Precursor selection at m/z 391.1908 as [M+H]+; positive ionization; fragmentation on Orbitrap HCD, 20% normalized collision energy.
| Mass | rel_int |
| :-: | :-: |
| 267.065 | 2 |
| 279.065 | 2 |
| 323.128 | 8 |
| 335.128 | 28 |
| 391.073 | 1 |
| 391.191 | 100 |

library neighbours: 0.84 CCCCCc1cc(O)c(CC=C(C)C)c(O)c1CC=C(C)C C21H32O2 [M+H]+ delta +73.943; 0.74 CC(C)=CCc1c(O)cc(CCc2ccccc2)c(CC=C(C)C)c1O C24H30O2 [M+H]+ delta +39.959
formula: C25H26O4
fragments: 335.128 C21H19O4+; 323.128 C20H19O4+
np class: Shikimates and Phenylpropanoids; Isoflavonoids; Isoflavones
smiles: CC(C)=CCc1cc(-c2coc3c(CC=C(C)C)c(O)ccc3c2=O)ccc1O
name: Erysubin f
